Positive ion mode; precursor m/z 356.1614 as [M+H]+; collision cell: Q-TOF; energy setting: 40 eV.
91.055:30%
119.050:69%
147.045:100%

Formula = C19H21N3O4
Precursor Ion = C19H22N3O4+
Smiles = C1(NC(=O)c2cc(C)on2)CCN(C(=O)c2ccc3c(c2)COC3)CC1
Name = N-[1-(1,3-dihydro-2-benzofuran-5-carbonyl)piperidin-4-yl]-5-methyl-1,2-oxazole-3-carboxamide
